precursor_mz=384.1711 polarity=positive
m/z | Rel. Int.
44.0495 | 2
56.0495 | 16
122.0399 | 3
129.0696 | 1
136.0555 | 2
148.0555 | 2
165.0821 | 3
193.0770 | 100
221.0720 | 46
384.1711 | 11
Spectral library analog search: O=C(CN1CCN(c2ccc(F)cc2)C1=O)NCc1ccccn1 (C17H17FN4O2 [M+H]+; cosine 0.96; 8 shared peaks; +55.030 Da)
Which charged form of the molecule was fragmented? [M+H]+
Exact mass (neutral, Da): 383.1645
Candidate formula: C21H22FN3O3
Anyone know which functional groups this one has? amide; urea; benzene ring; aryl fluoride
Translate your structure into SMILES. O=C(CN1CCN(c2ccc(F)cc2)C1=O)NCC1Cc2ccccc2CO1
Instrument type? Orbitrap ID-X
CE: merged NCE 20/30/60
